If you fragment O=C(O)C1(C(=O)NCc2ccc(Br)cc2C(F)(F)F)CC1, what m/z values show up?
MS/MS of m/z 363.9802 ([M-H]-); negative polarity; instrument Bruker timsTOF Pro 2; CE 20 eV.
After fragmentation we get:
(78.919,0.08); (211.952,0.18); (233.993,0.19); (239.946,0.04); (240.064,0.09); (251.982,0.05); (259.971,0.04); (279.979,0.46); (299.983,0.31); (319.990,0.47); (363.980,1.00)
CCS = 172.4
